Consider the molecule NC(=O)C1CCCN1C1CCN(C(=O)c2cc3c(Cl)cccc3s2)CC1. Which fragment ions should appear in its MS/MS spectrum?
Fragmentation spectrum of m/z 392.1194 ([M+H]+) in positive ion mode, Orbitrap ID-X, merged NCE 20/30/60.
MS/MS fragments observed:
tall [30-100%] at m/z 194.966 [C9H4ClOS+] / 110.096 [C7H12N+].
medium [5-30%] at m/z 392.119 [C19H23ClN3O2S+] / 347.098 [C18H20ClN2OS+] / 278.040 [C14H13ClNOS+] / 70.065 [C4H8N+] / 127.086 [C6H11N2O+].
short [0-5%] at m/z 184.982 / 67.054 [C5H7+] / 180.987 / 115.086 [C5H11N2O+].
